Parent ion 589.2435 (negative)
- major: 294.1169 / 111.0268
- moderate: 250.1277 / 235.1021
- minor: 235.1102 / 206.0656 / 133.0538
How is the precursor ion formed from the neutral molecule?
[2M-H]-
Suggest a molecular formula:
C15H21NO3S
Which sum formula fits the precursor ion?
C30H41N2O6S2-
Functional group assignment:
carboxylic acid, amide, piperidine, thiophene
Deduced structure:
Cc1scc(C(=O)N2CCCC(CCC(=O)O)C2)c1C
Instrument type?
Bruker timsTOF Pro 2
Which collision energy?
60 eV
CCS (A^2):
252.7
